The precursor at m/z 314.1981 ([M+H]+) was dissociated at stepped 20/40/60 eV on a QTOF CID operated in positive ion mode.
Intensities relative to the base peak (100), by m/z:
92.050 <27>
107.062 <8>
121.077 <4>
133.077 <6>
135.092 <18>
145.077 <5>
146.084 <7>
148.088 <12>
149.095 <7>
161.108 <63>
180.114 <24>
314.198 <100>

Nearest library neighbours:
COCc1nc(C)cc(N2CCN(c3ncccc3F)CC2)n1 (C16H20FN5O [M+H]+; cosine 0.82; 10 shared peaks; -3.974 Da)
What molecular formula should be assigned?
C17H23N5O
Fragment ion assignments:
180.114 C9H14N3O+; 161.108 C10H13N2+; 148.088 C8H10N3+; 146.084 C9H10N2+; 135.092 C8H11N2+; 133.077 C8H9N2+; 107.062 C6H7N2+; 92.050 C6H6N+
Which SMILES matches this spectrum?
COCc1nc(C)cc(N2CCN(c3cc(C)ccn3)CC2)n1
